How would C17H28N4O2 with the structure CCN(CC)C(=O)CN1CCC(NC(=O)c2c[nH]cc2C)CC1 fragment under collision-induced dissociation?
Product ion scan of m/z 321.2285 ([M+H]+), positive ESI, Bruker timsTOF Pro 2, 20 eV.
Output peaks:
321.2291/100
214.1918/76
220.1448/33
108.0445/13
197.1649/7
177.1026/7
CCS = 183.6
